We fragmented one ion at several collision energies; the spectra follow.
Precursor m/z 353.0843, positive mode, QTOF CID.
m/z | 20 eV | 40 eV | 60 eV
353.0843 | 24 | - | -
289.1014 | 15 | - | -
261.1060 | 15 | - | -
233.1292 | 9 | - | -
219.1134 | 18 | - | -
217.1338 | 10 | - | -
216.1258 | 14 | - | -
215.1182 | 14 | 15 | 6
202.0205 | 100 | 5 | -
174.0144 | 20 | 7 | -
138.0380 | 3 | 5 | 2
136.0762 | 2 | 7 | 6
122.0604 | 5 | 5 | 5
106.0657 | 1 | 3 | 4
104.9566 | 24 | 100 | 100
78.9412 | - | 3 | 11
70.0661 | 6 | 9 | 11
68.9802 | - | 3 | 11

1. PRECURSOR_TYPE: [M+H]+
2. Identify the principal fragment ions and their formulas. 219.1134 C12H15N2O2+; 217.1338 C13H17N2O+; 216.1258 C13H16N2O+; 215.1182 C13H15N2O+; 202.0205 C7H9ClN3S+; 70.0661 C4H8N+
3. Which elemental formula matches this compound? C15H17ClN4O2S
4. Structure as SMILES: COc1ccc(NC(=O)C2CCCN2Cc2nnsc2Cl)cc1
